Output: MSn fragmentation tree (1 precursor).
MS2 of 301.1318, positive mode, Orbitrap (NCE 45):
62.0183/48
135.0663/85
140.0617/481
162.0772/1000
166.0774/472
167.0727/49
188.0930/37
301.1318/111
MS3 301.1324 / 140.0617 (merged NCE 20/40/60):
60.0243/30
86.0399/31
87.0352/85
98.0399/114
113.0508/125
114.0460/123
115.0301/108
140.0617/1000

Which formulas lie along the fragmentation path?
C13H14FN8+, minus C7H7N5 gives C6H7FN3+
ADDUCT: [M+H]+
FORMULA: C13H13FN8
SMILES: n1c[nH]c2c(N3CCN(c4ncc(F)cn4)CC3)ncnc12
